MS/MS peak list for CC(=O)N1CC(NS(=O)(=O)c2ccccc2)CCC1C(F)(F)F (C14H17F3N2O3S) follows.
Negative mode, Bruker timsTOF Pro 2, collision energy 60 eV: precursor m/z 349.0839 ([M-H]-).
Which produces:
156.012 100 C6H6NO2S-
92.050 60 C6H6N-
141.002 38 C6H5O2S-
237.069 8 C11H13N2O2S-
182.028 6 C8H8NO2S-
79.980 5 H2NO2S-
68.995 5 CF3-
93.034 4 C6H5O-
